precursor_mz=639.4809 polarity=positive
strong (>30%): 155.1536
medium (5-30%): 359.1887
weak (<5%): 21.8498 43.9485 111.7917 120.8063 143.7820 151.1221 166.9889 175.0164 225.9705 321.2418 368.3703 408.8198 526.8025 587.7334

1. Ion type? [2M+H]+
2. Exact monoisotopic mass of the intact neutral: 319.2372
3. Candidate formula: C17H29N5O
4. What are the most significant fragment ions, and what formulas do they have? 155.1536 C9H19N2+
5. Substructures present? tertiary amine, urea, piperazine, pyrazole
6. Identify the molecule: 4-cyclopentyl-N-[1-(2-methylpropyl)-1H-pyrazol-4-yl]piperazine-1-carboxamide
7. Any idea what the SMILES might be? C1CCC(N2CCN(C(=O)Nc3cnn(CC(C)C)c3)CC2)C1
8. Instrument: Bruker timsTOF Pro 2
9. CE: 40 eV
10. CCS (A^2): 263.7
